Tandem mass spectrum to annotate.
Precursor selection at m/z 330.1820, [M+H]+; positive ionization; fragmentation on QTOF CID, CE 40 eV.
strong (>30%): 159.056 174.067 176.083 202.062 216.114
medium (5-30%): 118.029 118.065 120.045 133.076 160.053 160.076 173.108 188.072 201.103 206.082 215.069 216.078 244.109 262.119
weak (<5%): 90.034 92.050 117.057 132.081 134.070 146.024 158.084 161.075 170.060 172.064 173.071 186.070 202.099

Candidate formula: C18H23N3O3
Structure, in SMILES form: CCC(OC1CCCC1)C(=O)Nc1cccc(-c2nnc(C)o2)c1
